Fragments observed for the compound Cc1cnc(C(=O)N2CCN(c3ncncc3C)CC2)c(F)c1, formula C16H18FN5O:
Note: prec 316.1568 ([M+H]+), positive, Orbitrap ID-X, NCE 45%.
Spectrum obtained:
strong (>30%): 128.0505 136.0869 156.0454 181.0772 207.0929
medium (5-30%): 137.0509 177.0824 316.1567
weak (<5%): 70.0651 109.0760 110.0402 138.0350 138.0713 162.1026 177.1135 206.1089 273.1148
